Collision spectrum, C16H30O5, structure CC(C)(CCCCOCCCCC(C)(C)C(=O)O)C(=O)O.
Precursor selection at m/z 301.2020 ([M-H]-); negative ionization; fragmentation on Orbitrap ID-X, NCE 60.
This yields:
# STRONG
159.102 / 141.092 / 113.097
